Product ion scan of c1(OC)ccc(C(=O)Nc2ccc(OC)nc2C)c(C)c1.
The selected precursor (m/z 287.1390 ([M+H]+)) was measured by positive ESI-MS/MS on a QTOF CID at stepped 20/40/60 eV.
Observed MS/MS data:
287.140 100
149.060 72
121.065 29
91.055 20
77.039 10
165.066 7
78.047 5
123.056 4
CCS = 171.3
